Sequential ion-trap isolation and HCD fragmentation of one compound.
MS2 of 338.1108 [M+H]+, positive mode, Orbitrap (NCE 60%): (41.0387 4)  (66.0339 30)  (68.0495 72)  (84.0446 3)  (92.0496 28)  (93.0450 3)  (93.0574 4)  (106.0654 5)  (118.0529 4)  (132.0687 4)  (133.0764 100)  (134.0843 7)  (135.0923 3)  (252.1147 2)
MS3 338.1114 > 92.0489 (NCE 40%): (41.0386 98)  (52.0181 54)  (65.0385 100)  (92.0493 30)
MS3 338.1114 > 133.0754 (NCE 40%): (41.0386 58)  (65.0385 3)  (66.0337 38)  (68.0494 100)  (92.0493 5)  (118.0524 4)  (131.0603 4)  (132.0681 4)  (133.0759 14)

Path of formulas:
C16H15F3N3O2+ -(C10H9F3N2O2)-> C6H6N+
C16H15F3N3O2+ -(C8H6F3NO2)-> C8H9N2+
Q: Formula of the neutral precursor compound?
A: C16H14F3N3O2
Q: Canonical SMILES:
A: Cc1cc(C(=O)Nc2ccccc2OC(F)(F)F)nc(C2CC2)n1
Q: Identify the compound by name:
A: 2-Cyclopropyl-6-methyl-N-[2-(trifluoromethoxy)phenyl]pyrimidine-4-carboxamide
